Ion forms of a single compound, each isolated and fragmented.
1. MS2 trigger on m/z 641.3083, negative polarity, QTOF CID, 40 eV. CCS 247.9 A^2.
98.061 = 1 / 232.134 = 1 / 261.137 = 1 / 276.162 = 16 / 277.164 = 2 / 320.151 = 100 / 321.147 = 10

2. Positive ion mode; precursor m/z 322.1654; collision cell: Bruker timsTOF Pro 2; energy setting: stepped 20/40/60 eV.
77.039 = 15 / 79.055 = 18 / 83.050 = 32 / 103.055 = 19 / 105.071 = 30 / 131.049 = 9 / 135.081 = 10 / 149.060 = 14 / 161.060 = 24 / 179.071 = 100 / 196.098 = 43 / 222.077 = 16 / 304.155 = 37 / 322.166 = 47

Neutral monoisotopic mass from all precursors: 321.1578 from 641.3083 as [2M-H]-; 321.1581 from 322.1654 as [M+H]+.
{"formula": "C17H23NO5", "fragments": "from the [2M-H]- precursor, 320.151 C17H22NO5-, 276.162 C16H22NO3-", "name": "4-{2-[(2,5-dimethyloxolan-3-yl)formamido]ethyl}-3-methoxybenzoic acid", "smiles": "c1cc(C(=O)O)cc(OC)c1CCNC(=O)C1CC(C)OC1C"}
